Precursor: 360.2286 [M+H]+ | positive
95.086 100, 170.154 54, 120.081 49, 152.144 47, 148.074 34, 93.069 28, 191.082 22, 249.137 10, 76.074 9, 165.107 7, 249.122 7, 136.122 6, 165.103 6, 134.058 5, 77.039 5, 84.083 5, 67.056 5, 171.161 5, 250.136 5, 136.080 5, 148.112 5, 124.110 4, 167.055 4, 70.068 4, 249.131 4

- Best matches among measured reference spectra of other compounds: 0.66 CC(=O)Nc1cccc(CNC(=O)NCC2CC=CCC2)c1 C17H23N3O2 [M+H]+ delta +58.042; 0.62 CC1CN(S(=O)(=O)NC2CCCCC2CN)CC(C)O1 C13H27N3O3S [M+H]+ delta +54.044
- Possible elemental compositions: C20H29N3O3 (+1.2 ppm), C13H26FN9O2 (+5.5 ppm), C18H26FN7 (-5.7 ppm), C17H33N3O3S (-8.2 ppm); 29 CHNOPSFCl formulas within 10 ppm
- So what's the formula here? C20H29N3O3
- Exercise: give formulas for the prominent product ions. 170.154 C10H20NO+; 152.144 C10H18N+; 120.081 C8H10N+; 95.086 C7H11+; 93.069 C7H9+
- What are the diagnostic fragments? 77.039 = phenyl
- Suggested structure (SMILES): C1CCC2(CC1)CN(C(=O)NCc1ccc(C(=O)NC)cc1)CC(C)O2
- Instrument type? Bruker timsTOF Pro 2
- Collision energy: 40 eV
- CCS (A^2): 196.5
